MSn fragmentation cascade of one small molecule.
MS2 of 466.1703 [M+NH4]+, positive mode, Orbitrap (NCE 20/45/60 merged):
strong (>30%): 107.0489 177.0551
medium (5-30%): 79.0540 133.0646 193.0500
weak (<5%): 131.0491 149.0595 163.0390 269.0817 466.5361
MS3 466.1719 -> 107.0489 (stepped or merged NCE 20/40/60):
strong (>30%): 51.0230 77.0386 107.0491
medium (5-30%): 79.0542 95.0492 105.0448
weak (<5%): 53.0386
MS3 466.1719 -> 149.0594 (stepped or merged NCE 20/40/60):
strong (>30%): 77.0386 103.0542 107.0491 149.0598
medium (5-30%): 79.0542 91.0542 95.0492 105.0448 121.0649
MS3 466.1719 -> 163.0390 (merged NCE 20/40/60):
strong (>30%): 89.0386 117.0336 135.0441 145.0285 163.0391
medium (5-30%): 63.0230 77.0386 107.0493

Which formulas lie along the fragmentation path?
C22H28NO10+ -(C15H21NO9)-> C7H7O+
C22H28NO10+ -(C13H19NO8)-> C9H9O2+
C22H28NO10+ -(C13H21NO7)-> C9H7O3+
formula	C22H24O10
np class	Shikimates and Phenylpropanoids > Phenylpropanoids (C6-C3)
name	populoside
smiles	O=C(C=Cc1ccc(O)c(O)c1)OCc1ccccc1OC1OC(CO)C(O)C(O)C1O
